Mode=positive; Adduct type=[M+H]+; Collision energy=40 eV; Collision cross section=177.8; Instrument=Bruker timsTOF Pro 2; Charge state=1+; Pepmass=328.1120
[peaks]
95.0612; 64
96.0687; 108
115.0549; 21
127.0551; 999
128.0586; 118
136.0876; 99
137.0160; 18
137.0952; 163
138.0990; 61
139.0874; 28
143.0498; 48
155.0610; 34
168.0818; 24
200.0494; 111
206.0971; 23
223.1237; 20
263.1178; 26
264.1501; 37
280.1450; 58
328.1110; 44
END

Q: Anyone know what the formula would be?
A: C17H17N3O2S
Q: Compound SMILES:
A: CCc1cc(NS(=O)(=O)c2cccc3ccccc23)nc(C)n1
